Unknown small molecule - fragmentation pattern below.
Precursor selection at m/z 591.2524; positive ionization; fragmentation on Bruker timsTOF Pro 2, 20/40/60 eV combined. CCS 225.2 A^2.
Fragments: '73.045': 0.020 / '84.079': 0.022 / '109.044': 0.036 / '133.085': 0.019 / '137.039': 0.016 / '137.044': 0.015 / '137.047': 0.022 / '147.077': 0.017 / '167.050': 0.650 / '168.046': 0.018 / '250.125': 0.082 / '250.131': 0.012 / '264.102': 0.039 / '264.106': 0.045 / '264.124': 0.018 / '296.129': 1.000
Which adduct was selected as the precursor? [2M+H]+
Based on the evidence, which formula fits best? C15H18FNO4
Compound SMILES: COCc1cc(C(=O)N2CCC(C)(C(=O)O)C2)ccc1F
